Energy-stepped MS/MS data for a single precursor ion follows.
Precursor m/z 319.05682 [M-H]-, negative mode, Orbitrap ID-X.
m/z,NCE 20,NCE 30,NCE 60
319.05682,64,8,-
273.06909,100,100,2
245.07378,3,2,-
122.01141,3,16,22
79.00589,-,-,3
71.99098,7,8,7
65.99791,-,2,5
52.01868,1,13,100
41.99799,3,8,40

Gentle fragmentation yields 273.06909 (C14H13N2O2S-) as the main ion, while stronger fragmentation makes 52.01868 (C3H2N-) the main ion.
FRAGMENTS: 273.06909 C14H13N2O2S-, 52.01868 C3H2N-, 41.99799 CNO-
FORMULA: C15H16N2O2S2
SMILES: O=C(Nc1onc2c1CSC2)C1(c2cccs2)CCCC1
